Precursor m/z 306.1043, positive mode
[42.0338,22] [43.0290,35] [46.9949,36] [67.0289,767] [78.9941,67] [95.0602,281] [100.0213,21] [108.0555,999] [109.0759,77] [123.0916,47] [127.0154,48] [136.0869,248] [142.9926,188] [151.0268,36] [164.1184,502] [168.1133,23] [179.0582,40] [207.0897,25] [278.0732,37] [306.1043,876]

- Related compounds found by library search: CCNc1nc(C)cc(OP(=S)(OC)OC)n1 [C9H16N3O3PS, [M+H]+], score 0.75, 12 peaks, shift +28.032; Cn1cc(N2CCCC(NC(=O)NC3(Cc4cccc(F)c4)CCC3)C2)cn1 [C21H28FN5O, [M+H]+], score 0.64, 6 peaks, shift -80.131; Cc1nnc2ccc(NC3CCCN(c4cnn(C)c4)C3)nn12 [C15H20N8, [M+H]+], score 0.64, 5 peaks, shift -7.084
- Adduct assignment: [M+H]+
- Empirical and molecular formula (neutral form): C11H20N3O3PS
- Fragmentation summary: 278.0732 C9H17N3O3PS+; 164.1184 C9H14N3+; 142.9926 C2H8O3PS+; 136.0869 C7H10N3+; 95.0602 C5H7N2+
- Which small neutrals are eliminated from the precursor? C2H4 (ethylene) to 278.0732
- how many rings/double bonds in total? 4
- Into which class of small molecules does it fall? Organic thiophosphoric acids and derivatives / Thiophosphoric acid esters
- Name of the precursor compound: Pirimiphos-methyl
- Suggested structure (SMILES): CCN(CC)c1nc(C)cc(OP(=S)(OC)OC)n1
- Instrument: Orbitrap ID-X
- Collision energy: stepped or merged NCE 20/45/60
